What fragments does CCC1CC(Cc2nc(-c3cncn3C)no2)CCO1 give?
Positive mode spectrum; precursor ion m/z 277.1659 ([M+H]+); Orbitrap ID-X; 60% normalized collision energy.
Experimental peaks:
Mass	Abundance
42.0338	2
67.0289	14
69.0445	3
94.0398	15
108.0555	46
123.0665	16
124.0504	100
164.0693	10
277.1667	5
